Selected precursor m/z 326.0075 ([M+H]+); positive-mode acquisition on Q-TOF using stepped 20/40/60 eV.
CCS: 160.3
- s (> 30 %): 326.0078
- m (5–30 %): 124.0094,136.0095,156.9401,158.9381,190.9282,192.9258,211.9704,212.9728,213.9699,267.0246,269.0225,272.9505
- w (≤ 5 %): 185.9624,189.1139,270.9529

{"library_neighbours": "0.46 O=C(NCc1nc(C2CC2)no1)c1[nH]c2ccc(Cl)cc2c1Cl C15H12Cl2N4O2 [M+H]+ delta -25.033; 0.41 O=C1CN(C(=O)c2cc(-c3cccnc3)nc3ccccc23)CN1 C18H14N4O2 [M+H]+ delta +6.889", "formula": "C11H12BrN5S", "fragments": "270.9529 C7H6BrN5S+; 190.9282 C4H4BrN2S+; 156.9401 C4H2BrN2+; 136.0095 C6H4N2S+; 124.0094 C5H4N2S+", "smiles": "Brc1cnc(Sc2nnc3n2CCCCC3)nc1"}
